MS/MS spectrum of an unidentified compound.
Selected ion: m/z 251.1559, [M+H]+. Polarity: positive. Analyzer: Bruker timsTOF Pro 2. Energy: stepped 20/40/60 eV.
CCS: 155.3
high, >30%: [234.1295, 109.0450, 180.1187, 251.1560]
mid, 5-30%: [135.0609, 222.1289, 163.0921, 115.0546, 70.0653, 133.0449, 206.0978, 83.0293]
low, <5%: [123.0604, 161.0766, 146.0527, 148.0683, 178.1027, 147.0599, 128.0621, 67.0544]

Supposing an [M+H]+ ion, M works out to 251.1559 - 1.0073 = 250.1486 Da.
Formula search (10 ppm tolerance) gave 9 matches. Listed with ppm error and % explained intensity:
C14H19FN2O +1.9 ppm, 99%
C11H20F2N2O2 -2.6 ppm, 29%
C17H18N2 +6.5 ppm, 10%
C7H16F2N8 +8.1 ppm, 47%
C9H22N4O2S +9.1 ppm, 25%
The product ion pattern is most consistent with C14H19FN2O (mass error +1.9 ppm, RDBE 6).
Given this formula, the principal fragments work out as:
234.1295 C14H17FNO+, loss of ammonia (H3N)
222.1289 C13H17FNO+, loss of CH3N
180.1187 C11H15FN+, loss of C3H5NO
163.0921 C11H12F+, loss of C3H8N2O
135.0609 C9H8F+, loss of C5H12N2O
133.0449 C9H6F+, loss of C5H14N2O
115.0546 C9H7+, loss of C5H13FN2O
109.0450 C7H6F+, loss of C7H14N2O; fluorobenzyl
70.0653 C4H8N+, loss of C10H12FNO; pyrrolinium (proline/pyrrolidine immonium)
Give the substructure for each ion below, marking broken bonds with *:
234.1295 *CCC(=O)N1CCCC1Cc1cccc(F)c1
222.1289 *CC(=O)N1CCCC1Cc1cccc(F)c1
180.1187 *N1CCCC1Cc1cccc(F)c1
163.0921 *CCCC(*)Cc1cccc(F)c1
Thus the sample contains 3-amino-1-{2-[(3-fluorophenyl)methyl]pyrrolidin-1-yl}propan-1-one (C14H19FN2O), drawn as NCCC(=O)N1CCCC1Cc1cccc(F)c1.
